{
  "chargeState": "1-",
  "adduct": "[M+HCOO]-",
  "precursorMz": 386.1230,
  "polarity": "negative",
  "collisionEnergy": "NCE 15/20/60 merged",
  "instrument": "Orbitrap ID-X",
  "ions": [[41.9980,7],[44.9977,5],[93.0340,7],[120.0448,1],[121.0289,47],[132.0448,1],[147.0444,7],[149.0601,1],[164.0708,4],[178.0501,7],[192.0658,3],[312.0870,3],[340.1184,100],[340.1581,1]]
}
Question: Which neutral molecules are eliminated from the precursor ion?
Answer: CH2O2 (formic acid from the adduct) to 340.1184
Question: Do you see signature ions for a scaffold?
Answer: 41.9980 = cyanate
Question: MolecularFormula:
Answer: C19H19NO5
Question: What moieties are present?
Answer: ester, amide, alcohol, methoxy, benzene ring
Question: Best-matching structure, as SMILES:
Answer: COC(=O)c1ccc(C(=O)NCC2(O)CCOc3ccccc32)cc1
